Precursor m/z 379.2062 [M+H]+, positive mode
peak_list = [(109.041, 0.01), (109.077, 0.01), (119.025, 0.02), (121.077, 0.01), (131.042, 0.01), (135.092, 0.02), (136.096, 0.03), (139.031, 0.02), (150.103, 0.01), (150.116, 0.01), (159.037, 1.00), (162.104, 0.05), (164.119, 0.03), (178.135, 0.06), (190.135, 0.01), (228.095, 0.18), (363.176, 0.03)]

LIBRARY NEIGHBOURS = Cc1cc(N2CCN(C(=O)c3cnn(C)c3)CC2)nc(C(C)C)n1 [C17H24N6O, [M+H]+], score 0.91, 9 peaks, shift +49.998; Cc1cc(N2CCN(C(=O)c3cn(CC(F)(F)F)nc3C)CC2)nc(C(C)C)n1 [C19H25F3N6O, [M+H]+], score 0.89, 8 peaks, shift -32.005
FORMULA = C18H24F2N6O
PRECURSOR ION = C18H25F2N6O+
FRAGMENTS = 228.095 C10H12F2N3O+, 159.037 C6H5F2N2O+
SMILES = Cc1cc(N2CCN(C(=O)c3cnn(C)c3C(F)F)CC2)nc(C(C)C)n1
INSTRUMENT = Bruker timsTOF Pro 2
COLLISION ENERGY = 60 eV
CCS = 186.0
